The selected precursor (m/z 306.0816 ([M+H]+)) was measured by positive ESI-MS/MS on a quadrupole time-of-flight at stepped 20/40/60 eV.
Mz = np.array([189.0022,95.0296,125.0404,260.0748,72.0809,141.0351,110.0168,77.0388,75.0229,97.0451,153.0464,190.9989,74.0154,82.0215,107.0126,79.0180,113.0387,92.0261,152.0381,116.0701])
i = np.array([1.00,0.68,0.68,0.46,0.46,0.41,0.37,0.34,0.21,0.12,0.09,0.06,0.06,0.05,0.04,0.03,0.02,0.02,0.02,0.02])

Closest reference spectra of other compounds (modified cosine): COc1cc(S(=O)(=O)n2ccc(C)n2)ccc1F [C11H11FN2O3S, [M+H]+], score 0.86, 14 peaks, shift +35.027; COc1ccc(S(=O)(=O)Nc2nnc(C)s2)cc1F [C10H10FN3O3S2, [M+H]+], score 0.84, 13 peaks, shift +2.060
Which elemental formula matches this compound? C12H16FNO5S
Substructures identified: carboxylic acid; methoxy; sulfonamide; benzene ring; aryl fluoride
Structure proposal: CCCN(CC(=O)O)S(=O)(=O)c1ccc(OC)c(F)c1
